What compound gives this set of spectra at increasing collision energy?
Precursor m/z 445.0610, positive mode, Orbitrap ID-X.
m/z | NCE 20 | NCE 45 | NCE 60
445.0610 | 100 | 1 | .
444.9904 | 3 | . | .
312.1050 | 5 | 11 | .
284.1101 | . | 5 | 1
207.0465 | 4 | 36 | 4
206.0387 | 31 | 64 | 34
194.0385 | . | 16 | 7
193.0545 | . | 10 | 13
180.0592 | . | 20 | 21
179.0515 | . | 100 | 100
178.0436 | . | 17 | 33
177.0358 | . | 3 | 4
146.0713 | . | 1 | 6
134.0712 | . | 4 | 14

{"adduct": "[M+H]+", "fragments": "312.1050 C16H16N4OS+; 206.0387 C9H8N3OS+; 194.0385 C8H8N3OS+; 180.0592 C8H10N3S+", "formula": "C17H15F3N4O3S2", "smiles": "Cc1nnc2sc(C(=O)NCc3ccc(S(=O)(=O)C(F)(F)F)cc3)c(N)c2c1C"}
